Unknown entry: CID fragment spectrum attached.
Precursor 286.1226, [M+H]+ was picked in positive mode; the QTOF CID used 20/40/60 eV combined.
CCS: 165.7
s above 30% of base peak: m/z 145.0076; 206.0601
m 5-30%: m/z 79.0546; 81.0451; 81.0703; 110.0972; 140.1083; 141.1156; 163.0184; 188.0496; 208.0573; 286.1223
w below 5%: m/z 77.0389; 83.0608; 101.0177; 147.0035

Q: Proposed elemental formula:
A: C12H19N3O3S
Q: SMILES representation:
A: Cn1cnc(S(=O)(=O)N2CCOC3(CCCC3)C2)c1
